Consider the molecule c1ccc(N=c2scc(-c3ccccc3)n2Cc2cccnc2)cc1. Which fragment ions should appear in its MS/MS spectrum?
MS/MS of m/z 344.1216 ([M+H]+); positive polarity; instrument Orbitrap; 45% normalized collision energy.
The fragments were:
# tall [> 30 %]
92.049 [C6H6N+],251.064 [C15H11N2S+],252.072 [C15H12N2S+]
# medium [5–30 %]
149.029,150.025,195.092
# short [≤ 5 %]
150.037,344.122 [C21H18N3S+]
